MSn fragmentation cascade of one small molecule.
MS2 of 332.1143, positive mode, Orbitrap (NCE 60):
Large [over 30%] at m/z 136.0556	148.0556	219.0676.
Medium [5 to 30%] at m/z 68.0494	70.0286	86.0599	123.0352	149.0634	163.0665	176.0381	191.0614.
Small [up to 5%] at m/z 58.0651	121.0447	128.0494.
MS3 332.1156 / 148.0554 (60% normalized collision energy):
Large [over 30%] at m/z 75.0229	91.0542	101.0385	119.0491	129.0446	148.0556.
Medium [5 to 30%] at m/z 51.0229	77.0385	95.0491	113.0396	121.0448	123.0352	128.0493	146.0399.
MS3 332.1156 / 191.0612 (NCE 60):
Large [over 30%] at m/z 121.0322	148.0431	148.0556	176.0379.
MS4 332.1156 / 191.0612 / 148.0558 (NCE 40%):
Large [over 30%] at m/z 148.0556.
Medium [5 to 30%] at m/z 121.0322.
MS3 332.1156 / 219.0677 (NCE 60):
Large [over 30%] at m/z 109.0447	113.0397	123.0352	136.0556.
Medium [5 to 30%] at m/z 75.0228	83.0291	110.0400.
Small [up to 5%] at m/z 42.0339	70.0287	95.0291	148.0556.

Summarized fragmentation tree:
C15H15FN5O3+, minus C5H7NO2 gives C10H8FN4O+
So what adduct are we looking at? [M+H]+
Determine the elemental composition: C15H14FN5O3
What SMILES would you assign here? Cc1c(N2C(=O)C3CC(O)CN3C2=O)nnn1-c1ccc(F)cc1
